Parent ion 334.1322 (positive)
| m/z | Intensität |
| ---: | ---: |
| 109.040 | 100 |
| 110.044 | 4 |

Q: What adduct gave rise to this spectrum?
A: [M+H]+
Q: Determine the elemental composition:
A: C17H20ClN3O2
Q: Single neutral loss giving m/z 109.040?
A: C12H16ClNO
Q: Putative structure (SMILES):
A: Cn1cc(C(=O)NCC2(c3ccccc3Cl)CCOCC2)cn1
Q: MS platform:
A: Bruker timsTOF Pro 2
Q: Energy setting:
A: 40 eV
Q: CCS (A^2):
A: 172.7
